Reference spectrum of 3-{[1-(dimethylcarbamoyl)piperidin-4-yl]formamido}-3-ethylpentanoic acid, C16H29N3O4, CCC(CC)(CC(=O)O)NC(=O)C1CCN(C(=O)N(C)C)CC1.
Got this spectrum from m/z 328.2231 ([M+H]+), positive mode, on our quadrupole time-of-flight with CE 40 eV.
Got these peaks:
**large (> 30 %)** 111.081 [C7H11O+], 111.092 [C6H11N2+], 137.071 [C7H9N2O+]
**medium (5–30 %)** 68.050 [C4H6N+], 72.045 [C3H6NO+], 83.086 [C6H11+], 86.097 [C5H12N+], 94.066 [C6H8N+], 110.060 [C6H8NO+], 112.076 [C6H10NO+], 155.082 [C7H11N2O2+]
CCS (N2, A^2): 174.7
